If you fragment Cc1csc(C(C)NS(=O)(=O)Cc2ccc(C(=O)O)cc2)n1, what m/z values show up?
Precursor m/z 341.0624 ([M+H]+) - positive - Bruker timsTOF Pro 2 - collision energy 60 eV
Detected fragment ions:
73.012: 11%
77.040: 17% "C6H5+"
79.055: 4% "C6H7+"
100.022: 4% "C4H6NS+"
107.050: 100% "C7H7O+"
126.038: 55% "C6H8NS+"
135.045: 24% "C8H7O2+"
Collision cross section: 174.7
